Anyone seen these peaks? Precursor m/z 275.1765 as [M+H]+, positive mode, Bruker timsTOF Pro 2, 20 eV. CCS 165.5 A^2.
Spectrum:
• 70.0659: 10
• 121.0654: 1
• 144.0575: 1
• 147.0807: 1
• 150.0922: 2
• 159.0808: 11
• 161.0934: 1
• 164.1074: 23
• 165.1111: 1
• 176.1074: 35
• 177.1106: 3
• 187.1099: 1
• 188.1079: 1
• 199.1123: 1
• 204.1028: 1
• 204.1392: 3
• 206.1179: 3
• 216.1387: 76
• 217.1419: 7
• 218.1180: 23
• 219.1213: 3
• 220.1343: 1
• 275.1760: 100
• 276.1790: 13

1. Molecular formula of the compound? C16H22N2O2
2. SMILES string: COc1cccc(C2C(NC(C)=O)CCN2C2CC2)c1
3. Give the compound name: N-[1-cyclopropyl-2-(3-methoxyphenyl)pyrrolidin-3-yl]acetamide
